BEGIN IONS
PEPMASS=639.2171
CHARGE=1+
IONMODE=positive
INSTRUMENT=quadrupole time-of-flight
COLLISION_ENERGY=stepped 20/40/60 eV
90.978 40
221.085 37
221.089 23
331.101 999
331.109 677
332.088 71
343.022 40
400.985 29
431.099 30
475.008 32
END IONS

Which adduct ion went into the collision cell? [2M+Na]+. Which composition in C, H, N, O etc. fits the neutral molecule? C16H15F3N2O. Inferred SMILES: Cc1ccccc1C(C)NC(=O)c1ccc(C(F)(F)F)cn1.
